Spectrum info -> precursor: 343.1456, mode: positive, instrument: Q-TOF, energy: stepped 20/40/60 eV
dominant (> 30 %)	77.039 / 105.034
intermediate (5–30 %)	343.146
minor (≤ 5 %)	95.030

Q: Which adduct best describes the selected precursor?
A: [M+H]+
Q: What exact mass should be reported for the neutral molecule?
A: 342.1380
Q: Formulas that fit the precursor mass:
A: C10H21F2N6O3P (+0.7 ppm), C19H19FN2O3 (+1.0 ppm), C16H20F2N2O4 (-2.3 ppm), C14H20ClFN6O (+3.5 ppm); 63 CHNOPSFCl formulas within 10 ppm
Q: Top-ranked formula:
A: C19H19FN2O3
Q: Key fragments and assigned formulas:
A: 95.030 C6H4F+; 77.039 C6H5+
Q: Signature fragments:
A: 77.039 = phenyl
Q: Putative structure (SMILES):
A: O=C(COc1ccc(F)cc1)N1CCN(C(=O)c2ccccc2)CC1
